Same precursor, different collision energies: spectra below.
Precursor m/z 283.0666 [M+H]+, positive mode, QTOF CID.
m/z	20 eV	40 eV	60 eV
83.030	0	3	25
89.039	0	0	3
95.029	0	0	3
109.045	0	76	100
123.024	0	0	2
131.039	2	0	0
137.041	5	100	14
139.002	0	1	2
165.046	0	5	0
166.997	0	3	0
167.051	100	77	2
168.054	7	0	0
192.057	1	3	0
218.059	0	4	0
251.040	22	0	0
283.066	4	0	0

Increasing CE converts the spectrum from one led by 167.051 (C9H8FO2+) to one led by 109.045 (C7H6F+).
Assign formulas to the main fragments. 251.040 C10H8FN4OS+, 167.051 C9H8FO2+, 137.041 C8H6FO+, 109.045 C7H6F+. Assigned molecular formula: C11H11FN4O2S. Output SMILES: COC(=O)c1cc(F)ccc1CSc1nnc(N)[nH]1. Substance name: methyl 2-{[(5-amino-4H-1,2,4-triazol-3-yl)sulfanyl]methyl}-5-fluorobenzoate.
